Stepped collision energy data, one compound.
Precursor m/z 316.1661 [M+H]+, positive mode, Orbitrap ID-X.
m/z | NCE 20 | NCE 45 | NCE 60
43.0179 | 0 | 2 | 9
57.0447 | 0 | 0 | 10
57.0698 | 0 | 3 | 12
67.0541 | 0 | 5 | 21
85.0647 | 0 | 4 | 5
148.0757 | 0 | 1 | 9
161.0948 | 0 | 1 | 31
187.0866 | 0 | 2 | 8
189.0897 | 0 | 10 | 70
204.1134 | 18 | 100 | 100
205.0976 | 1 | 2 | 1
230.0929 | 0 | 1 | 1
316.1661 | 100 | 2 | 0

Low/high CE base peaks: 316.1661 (C17H22N3O3+) / 204.1134 (C11H14N3O+).
FRAGMENTS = 204.1134 C11H14N3O+, 189.0897 C10H11N3O+, 161.0948 C9H11N3+, 67.0541 C5H7+, 57.0698 C4H9+
FORMULA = C17H21N3O3
SMILES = O(C)c1cccc(-c2cc(NC(=O)C3CCOCC3)n(C)n2)c1
